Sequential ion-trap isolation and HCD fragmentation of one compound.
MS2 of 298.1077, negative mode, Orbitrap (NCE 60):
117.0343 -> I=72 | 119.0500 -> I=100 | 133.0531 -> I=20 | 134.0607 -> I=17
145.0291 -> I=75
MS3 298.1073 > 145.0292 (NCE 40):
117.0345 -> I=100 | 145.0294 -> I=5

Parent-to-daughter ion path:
C17H16NO4- -(C8H11NO2)-> C9H5O2-
Ionized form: [M-H]-. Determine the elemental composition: C17H17NO4. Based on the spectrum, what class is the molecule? Hydroxycinnamic acids and derivatives. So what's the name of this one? N-trans-p-Coumaroyloctopamine. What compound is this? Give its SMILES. c1cc(C(O)CNC(=O)C=Cc2ccc(O)cc2)ccc1O.
